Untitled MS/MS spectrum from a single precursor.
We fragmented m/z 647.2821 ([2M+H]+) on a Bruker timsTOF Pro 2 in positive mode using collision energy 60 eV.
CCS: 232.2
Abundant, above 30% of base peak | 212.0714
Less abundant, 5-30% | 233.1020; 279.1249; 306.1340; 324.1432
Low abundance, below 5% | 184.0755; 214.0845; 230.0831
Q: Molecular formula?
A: C17H17N5O2
Q: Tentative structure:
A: Cc1nc(NC(=O)c2cccc(OCc3cccnc3)c2)nn1C
